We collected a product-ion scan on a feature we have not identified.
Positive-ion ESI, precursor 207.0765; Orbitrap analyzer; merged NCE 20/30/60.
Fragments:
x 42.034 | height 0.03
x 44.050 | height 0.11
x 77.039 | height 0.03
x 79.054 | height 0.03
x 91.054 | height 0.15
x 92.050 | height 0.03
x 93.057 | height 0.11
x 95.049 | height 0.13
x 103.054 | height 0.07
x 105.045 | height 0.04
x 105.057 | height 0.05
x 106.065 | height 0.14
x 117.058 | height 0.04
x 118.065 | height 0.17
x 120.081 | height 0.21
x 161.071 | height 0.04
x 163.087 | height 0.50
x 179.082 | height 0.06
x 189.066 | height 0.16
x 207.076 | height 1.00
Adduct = [M+H]+
Formula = C10H10N2O3
Rdbe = 7
Smiles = O=C(O)c1ccc(N2CCNC2=O)cc1
